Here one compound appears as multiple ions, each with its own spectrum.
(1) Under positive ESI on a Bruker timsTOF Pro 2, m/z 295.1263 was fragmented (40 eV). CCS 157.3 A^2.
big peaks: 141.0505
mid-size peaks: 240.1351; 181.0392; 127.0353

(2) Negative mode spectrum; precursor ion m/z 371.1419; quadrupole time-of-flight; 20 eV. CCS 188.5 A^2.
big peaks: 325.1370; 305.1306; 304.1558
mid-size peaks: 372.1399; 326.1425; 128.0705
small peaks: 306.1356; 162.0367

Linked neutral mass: 326.1452 from 295.1263 as [M+H-CH3OH]+; 326.1437 from 371.1419 as [M+HCOO]-
Formula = C16H20F2N2O3
Fragments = from the [M+H-CH3OH]+ precursor, 141.0505 C8H7F2+; 127.0353 C7H5F2+
Smiles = COC(=O)N1CCC(NC(=O)CCc2cccc(F)c2F)CC1
